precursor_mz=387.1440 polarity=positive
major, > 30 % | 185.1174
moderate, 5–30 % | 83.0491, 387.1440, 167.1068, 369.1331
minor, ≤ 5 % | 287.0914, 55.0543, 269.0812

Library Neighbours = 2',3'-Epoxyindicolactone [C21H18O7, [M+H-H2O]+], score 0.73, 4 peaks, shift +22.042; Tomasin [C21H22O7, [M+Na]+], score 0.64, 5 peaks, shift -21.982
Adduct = [M+H]+
Formula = C21H22O7
Neutral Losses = H2O (water) to 369.1331
Class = Furanocoumarins
Np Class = Shikimates and Phenylpropanoids > Coumarins
Groups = ester, alcohol, benzene ring, furan
Smiles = CC=C(C)C(=O)OC(COc1c2ccoc2cc2oc(=O)ccc12)C(C)(C)O
Name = Ostruthol
Instrument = Orbitrap ID-X
Collision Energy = NCE 15%
